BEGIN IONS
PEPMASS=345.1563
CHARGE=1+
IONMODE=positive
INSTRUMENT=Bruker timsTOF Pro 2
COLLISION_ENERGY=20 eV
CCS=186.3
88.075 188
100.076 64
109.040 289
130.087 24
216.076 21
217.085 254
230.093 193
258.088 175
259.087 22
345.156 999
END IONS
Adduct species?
[M+H]+
Calc. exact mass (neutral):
344.1485
Precursor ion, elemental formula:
C17H21N4O4+
Major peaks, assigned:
258.088 C13H12N3O3+, 230.093 C12H12N3O2+, 109.040 C5H5N2O+, 100.076 C5H10NO+, 88.075 C4H10NO+
Peak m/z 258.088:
C13H12N3O3+
Losses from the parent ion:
C4H9NO (morpholine) to 258.088
Is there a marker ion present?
100.076 = methylene-morpholinium
Based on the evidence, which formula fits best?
C17H20N4O4
Degree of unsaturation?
10
Substructures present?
amide; benzene ring; morpholine; pyrazole
Best-matching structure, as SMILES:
c1cc(NC(=O)c2cnn(C)c2)ccc1OCC(=O)N1CCOCC1
